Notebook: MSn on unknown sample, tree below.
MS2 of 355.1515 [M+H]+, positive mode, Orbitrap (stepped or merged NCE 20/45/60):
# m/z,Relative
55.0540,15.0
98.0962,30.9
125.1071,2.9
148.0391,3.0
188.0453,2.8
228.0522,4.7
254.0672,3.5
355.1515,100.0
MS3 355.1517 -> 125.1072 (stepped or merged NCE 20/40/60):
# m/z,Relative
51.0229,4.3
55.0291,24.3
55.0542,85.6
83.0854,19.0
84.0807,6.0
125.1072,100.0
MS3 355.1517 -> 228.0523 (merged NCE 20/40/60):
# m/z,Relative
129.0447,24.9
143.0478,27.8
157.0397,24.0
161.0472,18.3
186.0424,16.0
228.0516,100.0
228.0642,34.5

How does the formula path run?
C17H19N6O3+ -(C7H13NO)-> C10H6N5O2+
FORMULA	C17H18N6O3
SMILES	CC1CCCN(c2nc3nonc3nc2Nc2ccc3c(c2)OCO3)C1
